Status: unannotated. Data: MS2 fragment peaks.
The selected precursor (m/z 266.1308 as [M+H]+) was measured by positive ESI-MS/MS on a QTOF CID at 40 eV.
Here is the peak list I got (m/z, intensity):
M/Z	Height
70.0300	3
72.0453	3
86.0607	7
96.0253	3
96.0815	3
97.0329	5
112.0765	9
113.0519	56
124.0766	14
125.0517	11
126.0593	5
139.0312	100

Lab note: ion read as [M+H]+, so M = 266.1308 - 1.0073 = 265.1235 Da.
11 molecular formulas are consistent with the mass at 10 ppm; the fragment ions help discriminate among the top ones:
C15H20ClNO +0.7 ppm, 62%
C14H20NO2P +1.4 ppm, 92%
C13H16FN3O2 +3.3 ppm, 99%
A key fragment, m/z 97.0329, matches C5H4FN+ derived from C13H16FN3O2 and has no counterpart in C14H20NO2P.
Going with C13H16FN3O2 here - most fragments fit it, +3.3 ppm off, RDBE 7.
Working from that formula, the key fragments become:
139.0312 C6H4FN2O+, loss of C7H13NO
113.0519 C5H6FN2+, loss of C8H11NO2
112.0765 C6H10NO+, loss of C7H7FN2O
97.0329 C5H4FN+, loss of C8H13N2O2
96.0815 C6H10N+, loss of C7H7FN2O2
86.0607 C4H8NO+, loss of C9H9FN2O
72.0453 C3H6NO+, loss of C10H11FN2O
70.0300 C3H4NO+, loss of C10H13FN2O
Substructure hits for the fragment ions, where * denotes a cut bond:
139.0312 *C(=O)Nc1ccncc1F
113.0519 *Nc1ccncc1F
97.0329 *c1ccncc1F
86.0607 *C1COCCN1*
Identity: 3-cyclopropyl-N-(3-fluoropyridin-4-yl)morpholine-4-carboxamide, C13H16FN3O2, structure O=C(Nc1ccncc1F)N1CCOCC1C1CC1.
